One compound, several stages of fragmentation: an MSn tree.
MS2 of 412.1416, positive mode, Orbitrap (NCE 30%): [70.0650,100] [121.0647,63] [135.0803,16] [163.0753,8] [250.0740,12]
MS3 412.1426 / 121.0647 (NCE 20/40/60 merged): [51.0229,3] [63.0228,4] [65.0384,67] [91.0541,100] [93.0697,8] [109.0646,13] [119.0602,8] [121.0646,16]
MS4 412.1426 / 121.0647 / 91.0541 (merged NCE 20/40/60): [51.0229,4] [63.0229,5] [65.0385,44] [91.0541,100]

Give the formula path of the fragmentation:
C22H23ClN3O3+, minus C14H14ClN3O2 gives C8H9O+, minus CH2O gives C7H7+
Question: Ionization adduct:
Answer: [M+H]+
Question: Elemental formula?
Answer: C22H22ClN3O3
Question: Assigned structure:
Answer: C1(c2nc(-c3cccc(Cl)c3)no2)CCCN1C(=O)CCc1ccccc1OC
Question: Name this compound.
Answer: 1-{2-[3-(3-CHLOROPHENYL)-1,2,4-OXADIAZOL-5-YL]PYRROLIDIN-1-YL}-3-(2-METHOXYPHENYL)PROPAN-1-ONE
